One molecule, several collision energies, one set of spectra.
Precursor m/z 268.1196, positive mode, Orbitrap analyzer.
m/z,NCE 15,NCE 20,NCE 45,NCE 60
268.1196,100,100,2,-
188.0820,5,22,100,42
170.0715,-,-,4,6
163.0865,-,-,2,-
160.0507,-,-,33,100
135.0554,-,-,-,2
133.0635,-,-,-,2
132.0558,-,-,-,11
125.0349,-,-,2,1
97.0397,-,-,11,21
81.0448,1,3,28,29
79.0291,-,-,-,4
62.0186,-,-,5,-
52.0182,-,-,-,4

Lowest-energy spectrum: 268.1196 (C14H14N5O+) on top. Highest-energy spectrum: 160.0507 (C8H6N3O+) on top.
Q: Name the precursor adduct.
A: [M+H]+
Q: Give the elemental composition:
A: C14H13N5O
Q: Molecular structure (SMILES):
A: CCn1c(NC(=O)c2cnccn2)nc2ccccc21
